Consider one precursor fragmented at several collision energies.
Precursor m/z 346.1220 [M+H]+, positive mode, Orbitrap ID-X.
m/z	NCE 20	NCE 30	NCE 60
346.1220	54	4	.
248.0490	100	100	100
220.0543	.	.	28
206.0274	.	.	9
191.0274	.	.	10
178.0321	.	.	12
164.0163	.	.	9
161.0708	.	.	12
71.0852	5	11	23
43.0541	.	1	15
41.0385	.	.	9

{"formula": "C17H19N3O3S", "smiles": "CCC(CC)C(=O)Nc1nc(-c2ccc3c(c2)NC(=O)CO3)cs1"}
